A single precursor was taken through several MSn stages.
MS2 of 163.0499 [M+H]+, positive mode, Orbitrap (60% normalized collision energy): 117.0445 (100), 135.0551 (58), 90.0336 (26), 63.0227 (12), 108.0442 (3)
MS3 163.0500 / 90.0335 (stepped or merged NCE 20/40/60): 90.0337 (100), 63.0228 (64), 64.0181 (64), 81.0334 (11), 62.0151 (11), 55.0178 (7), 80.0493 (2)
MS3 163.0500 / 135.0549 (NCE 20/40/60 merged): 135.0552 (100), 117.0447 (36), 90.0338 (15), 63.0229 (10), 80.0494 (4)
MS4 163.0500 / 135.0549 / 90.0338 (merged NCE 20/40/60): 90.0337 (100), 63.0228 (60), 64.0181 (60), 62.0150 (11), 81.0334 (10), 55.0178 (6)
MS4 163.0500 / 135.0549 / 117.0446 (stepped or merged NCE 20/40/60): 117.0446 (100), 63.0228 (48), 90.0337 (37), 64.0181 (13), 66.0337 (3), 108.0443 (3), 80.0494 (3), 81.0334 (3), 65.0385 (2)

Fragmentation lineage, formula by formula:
C8H7N2O2+, minus CO gives C7H7N2O+, minus CH3NO gives C6H4N+
C8H7N2O2+, minus CO gives C7H7N2O+, minus H2O gives C7H5N2+
- What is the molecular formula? C8H6N2O2
- Give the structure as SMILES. [nH]1ccc2nc(C(=O)O)ccc12
